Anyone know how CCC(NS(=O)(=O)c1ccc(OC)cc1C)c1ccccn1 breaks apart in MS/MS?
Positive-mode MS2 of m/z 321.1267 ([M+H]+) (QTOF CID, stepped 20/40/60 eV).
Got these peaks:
[65.039, 2],
[77.039, 5] (C6H5+),
[78.034, 5] (C5H4N+),
[78.046, 3] (C6H6+),
[91.055, 10] (C7H7+),
[92.050, 22] (C6H6N+),
[118.066, 3] (C8H8N+),
[120.081, 100] (C8H10N+),
[121.066, 16] (C8H9O+),
[137.060, 4],
[185.027, 5] (C8H9O3S+),
[199.054, 15],
[321.127, 19] (C16H21N2O3S+)
